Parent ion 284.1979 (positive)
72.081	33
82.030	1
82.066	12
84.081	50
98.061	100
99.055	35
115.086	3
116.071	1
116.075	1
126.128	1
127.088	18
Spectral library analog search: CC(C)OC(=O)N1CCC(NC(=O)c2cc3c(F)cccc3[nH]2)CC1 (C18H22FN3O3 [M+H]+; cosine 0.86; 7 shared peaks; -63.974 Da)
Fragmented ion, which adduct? [M+H]+
Formula: C14H25N3O3
Which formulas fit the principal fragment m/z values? 127.088 C6H11N2O+, 115.086 C5H11N2O+, 99.055 C4H7N2O+, 98.061 C5H8NO+, 84.081 C5H10N+, 82.066 C5H8N+, 72.081 C4H10N+
Annotated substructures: urea, carbamate, piperidine, pyrrolidine
Chemical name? propan-2-yl 4-[(pyrrolidine-1-carbonyl)amino]piperidine-1-carboxylate
Write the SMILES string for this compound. C1CCCN1C(=O)NC1CCN(C(=O)OC(C)C)CC1
Which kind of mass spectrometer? Bruker timsTOF Pro 2
CE: 60 eV
CCS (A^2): 168.7
